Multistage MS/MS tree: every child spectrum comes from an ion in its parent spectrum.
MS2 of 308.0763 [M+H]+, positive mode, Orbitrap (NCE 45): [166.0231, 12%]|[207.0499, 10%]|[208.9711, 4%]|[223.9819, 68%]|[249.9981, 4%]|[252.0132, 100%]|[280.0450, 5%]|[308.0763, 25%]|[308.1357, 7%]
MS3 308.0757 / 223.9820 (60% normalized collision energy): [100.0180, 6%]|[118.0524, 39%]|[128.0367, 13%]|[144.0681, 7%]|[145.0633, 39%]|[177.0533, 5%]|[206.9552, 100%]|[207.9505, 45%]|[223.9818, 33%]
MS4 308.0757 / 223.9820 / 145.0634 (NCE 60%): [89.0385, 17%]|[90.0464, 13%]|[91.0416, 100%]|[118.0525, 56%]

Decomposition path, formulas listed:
C14H19BrN3+, minus C6H12 gives C8H7BrN3+
{"formula": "C14H18BrN3", "smiles": "CCCCN(CC)c1ncnc2ccc(Br)cc12"}
